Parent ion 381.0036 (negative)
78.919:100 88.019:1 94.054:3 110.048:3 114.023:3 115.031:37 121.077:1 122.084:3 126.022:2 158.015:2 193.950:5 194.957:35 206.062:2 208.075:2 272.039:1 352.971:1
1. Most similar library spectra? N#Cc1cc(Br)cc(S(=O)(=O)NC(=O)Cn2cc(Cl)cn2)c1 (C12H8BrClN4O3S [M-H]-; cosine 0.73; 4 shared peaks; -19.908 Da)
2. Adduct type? [M-H]-
3. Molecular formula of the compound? C14H15BrN4O2S
4. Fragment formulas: 194.957 C7H4BrN2-; 115.031 C7H3N2-; 78.919 Br-
5. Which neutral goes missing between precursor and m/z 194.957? C7H10N2O2S
6. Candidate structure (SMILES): CCn1nc(C)c(S(=O)(=O)Nc2cc(Br)ccc2C#N)c1C
7. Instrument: Bruker timsTOF Pro 2
8. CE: 60 eV
9. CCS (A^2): 175.7
